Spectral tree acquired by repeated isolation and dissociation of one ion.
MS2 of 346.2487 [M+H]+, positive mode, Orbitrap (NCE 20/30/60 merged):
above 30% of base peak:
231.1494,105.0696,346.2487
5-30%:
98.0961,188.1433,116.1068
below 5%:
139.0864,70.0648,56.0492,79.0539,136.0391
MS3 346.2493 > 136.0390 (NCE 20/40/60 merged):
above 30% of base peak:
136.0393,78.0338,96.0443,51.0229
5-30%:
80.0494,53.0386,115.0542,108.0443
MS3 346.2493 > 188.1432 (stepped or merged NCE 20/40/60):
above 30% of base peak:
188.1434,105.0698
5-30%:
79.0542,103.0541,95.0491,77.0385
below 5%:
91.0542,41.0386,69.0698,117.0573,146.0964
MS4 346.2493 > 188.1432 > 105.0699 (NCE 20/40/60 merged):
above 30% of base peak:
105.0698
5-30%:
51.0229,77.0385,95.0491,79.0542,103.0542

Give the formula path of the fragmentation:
C20H32N3O2+ -(C13H26N2)-> C7H6NO2+
C20H32N3O2+ -(C7H14N2O2)-> C13H18N+ -(C5H9N)-> C8H9+
Question: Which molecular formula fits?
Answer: C20H31N3O2
Question: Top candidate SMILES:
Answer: CC1(O)CCCN(C(=O)NC2CCN(CCc3ccccc3)CC2)C1
